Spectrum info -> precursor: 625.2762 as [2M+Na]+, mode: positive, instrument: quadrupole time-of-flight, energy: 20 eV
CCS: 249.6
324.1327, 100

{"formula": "C16H19N3O3", "fragments": "324.1327 C16H19N3NaO3+"}
